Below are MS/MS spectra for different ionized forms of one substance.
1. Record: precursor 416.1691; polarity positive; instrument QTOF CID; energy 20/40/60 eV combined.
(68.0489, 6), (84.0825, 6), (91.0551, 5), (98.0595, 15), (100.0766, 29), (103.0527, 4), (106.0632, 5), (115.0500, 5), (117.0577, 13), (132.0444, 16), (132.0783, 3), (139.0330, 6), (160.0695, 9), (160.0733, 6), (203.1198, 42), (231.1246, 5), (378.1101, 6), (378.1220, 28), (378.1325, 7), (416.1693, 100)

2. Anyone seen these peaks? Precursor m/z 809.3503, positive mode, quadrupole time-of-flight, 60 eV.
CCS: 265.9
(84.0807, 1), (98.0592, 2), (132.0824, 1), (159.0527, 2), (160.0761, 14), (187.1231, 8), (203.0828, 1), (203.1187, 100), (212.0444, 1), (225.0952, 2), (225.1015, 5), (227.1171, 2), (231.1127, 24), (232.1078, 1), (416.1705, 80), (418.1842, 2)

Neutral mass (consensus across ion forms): 393.1799 from 416.1691 as [M+Na]+; 393.1805 from 809.3503 as [2M+Na]+
formula	C21H23N5O3
fragments	from the [2M+Na]+ precursor, 416.1705 C21H23N5NaO3+, 231.1127 C13H15N2O2+, 203.1187 C12H15N2O+, 187.1231 C12H15N2+, 160.0761 C10H10NO+
name	N-ethyl-5-[(4-methyl-1H-pyrazol-1-yl)methyl]-N-(2-oxo-1-phenylpyrrolidin-3-yl)-1,2-oxazole-3-carboxamide
smiles	c1(C(=O)N(CC)C2CCN(c3ccccc3)C2=O)cc(Cn2cc(C)cn2)on1
